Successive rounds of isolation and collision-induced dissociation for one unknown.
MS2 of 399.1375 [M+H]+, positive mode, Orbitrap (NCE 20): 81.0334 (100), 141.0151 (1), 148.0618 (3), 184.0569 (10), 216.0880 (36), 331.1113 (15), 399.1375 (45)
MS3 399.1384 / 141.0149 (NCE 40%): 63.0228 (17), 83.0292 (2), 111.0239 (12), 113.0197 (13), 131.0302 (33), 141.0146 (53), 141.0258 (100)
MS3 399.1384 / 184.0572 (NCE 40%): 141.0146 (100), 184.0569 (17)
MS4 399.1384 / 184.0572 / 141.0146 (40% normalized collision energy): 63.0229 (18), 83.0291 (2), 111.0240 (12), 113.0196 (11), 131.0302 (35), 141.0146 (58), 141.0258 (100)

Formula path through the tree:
C19H17F2N6O2+, minus C12H14N6O gives C7H3F2O+
C19H17F2N6O2+, minus C10H9N5O gives C9H8F2NO+, minus C2H5N gives C7H3F2O+
Top-ranked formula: C19H16F2N6O2. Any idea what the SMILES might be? O=C(NCCn1ncc2c(NCc3ccco3)ncnc21)c1ccc(F)cc1F.
